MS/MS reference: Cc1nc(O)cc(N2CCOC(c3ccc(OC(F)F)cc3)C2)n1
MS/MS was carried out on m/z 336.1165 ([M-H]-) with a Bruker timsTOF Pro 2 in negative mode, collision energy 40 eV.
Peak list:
81.0453:9% <C4H5N2->,109.0410:14% <C5H5N2O->,122.0480:8% <C6H6N2O->,125.0362:31%,134.0371:20%,138.0675:21% <C6H8N3O->
148.0507:15% <C7H6N3O->,149.0587:9% <C9H9O2->,150.0665:100% <C7H8N3O->,164.0833:47% <C8H10N3O->,185.0426:27% <C9H7F2O2->,208.0586:9% <C11H8F2NO->
225.0829:11%,249.0881:20%,292.0914:9% <C14H12F2N3O2->,318.1097:8%
